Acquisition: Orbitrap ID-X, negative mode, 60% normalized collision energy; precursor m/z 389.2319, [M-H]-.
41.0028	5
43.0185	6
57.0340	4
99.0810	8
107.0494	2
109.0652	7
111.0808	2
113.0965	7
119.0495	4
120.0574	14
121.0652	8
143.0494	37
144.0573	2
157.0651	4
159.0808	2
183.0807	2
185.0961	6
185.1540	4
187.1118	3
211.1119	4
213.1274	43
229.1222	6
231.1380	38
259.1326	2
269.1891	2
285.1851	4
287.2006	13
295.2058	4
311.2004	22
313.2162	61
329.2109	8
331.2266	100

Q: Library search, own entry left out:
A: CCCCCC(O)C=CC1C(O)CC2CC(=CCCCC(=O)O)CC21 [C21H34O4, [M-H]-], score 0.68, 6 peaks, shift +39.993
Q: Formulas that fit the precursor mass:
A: C21H33F3O3 (+2.6 ppm), C27H34S (+2.7 ppm), C23H34O5 (-3.7 ppm); 20 CHNOPSFCl formulas within 5 ppm
Q: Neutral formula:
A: C23H34O5
Q: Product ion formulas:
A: 331.2266 C21H31O3-, 313.2162 C21H29O2-, 311.2004 C21H27O2-, 287.2006 C19H27O2-, 231.1380 C15H19O2-, 213.1274 C15H17O-, 143.0494 C10H7O-, 120.0574 C8H8O-
Q: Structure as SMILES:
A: CCCCCC(O)CCC1C(O)CC2Cc3c(cccc3OCC(=O)O)CC21
Q: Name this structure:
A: Treprostinil
